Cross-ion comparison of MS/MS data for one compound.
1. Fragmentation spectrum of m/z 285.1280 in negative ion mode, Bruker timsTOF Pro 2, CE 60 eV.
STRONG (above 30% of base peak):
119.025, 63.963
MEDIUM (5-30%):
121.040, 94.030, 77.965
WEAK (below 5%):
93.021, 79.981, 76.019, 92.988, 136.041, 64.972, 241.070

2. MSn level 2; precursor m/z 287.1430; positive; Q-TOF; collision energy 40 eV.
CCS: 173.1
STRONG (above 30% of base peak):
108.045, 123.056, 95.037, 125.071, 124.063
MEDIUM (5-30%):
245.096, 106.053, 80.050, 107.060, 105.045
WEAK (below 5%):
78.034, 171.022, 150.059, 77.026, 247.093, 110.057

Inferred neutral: 286.1353 from 285.1280 as [M-H]-; 286.1357 from 287.1430 as [M+H]+
1. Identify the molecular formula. C13H22N2O3S
2. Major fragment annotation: from the [M-H]- precursor, 121.040 C6H5N2O-, 119.025 C6H3N2O-, 94.030 C5H4NO-, 77.965 NO2S-, 63.963 O2S-
3. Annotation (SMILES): CCCCS(=O)(=O)NCc1ccc(OC(C)C)nc1
